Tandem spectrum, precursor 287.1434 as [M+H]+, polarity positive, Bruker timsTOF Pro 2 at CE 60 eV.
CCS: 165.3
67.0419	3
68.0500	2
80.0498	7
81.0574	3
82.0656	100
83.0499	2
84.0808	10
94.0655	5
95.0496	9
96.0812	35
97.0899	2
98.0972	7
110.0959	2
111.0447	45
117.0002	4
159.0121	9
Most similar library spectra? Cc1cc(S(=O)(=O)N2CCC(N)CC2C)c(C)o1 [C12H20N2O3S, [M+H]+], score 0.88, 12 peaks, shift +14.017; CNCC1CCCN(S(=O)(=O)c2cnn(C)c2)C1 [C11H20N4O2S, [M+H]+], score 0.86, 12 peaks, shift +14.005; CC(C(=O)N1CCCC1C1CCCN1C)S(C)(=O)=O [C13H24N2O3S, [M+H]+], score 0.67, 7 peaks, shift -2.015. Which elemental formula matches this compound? C13H22N2O3S. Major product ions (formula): 159.0121 C6H7O3S+, 98.0972 C6H12N+, 96.0812 C6H10N+, 95.0496 C6H7O+, 94.0655 C6H8N+, 84.0808 C5H10N+, 82.0656 C5H8N+, 80.0498 C5H6N+. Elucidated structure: CNCC1CCCN(S(=O)(=O)c2cc(C)oc2C)C1.
